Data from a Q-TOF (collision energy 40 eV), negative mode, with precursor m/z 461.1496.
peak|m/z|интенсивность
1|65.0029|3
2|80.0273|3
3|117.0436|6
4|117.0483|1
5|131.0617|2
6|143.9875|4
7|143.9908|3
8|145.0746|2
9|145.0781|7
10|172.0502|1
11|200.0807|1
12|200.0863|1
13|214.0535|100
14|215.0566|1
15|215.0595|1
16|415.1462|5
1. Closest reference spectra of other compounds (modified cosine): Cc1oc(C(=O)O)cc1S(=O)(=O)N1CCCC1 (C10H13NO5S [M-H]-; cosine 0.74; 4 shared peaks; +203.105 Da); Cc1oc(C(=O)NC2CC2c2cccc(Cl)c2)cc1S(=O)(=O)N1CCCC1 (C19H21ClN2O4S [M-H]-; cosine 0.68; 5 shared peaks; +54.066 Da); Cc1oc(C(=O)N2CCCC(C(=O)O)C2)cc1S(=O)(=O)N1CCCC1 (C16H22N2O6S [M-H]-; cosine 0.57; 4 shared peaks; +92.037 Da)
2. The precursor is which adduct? [M+HCOO]-
3. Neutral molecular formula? C20H24N4O4S
4. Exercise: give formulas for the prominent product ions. 415.1462 C20H23N4O4S-, 214.0535 C9H12NO3S-, 145.0781 C9H9N2-
5. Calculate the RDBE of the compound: 11
6. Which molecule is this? N-[(1-ethyl-1H-1,3-benzodiazol-2-yl)methyl]-5-methyl-4-(pyrrolidine-1-sulfonyl)furan-2-carboxamide
7. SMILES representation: CCn1c(CNC(=O)c2cc(S(=O)(=O)N3CCCC3)c(C)o2)nc2ccccc21
